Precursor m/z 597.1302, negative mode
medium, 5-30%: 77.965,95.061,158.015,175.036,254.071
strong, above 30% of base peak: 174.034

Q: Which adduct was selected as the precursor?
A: [2M-H]-
Q: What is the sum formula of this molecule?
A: C10H13N5O4S
Q: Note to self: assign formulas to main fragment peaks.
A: 174.034 C5H8N3O2S-; 95.061 C5H7N2-; 77.965 NO2S-
Q: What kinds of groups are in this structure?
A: carboxylic acid; sulfonamide; pyrazole
Q: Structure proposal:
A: Cc1n[nH]c(C)c1S(=O)(=O)Nc1cc(C(=O)O)n(C)n1
Q: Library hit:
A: 3-(3,5-dimethyl-1H-pyrazole-4-sulfonamido)-1-methyl-1H-pyrazole-5-carboxylic acid
Q: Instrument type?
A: Bruker timsTOF Pro 2
Q: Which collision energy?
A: 60 eV
Q: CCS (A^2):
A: 234.3
